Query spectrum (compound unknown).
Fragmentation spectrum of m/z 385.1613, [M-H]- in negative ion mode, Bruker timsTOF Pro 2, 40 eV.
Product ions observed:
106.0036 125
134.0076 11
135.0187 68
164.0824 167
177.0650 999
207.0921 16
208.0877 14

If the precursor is [M-H]-, then M = 385.1613 + 1.0073 = 386.1686 Da.
Of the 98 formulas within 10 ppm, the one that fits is C16H21F3N6O2 (+2.0 ppm, RDBE 8).
Top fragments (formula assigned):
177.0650 C7H8F3N2-, loss of C9H12N4O2
164.0824 C8H10N3O-, loss of C8H10F3N3O
135.0187 C4H2F3N2-, loss of C12H18N4O2
Assign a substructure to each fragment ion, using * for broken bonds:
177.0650 *c1cnn(C(C)C)c1C(F)(F)F
164.0824 *C1CCc2nc(COC)nn2C1
135.0187 *c1cnn(*)c1C(F)(F)F
Verdict: COCc1nc2n(n1)CC(NC(=O)c1cnn(C(C)C)c1C(F)(F)F)CC2 (formula C16H21F3N6O2).
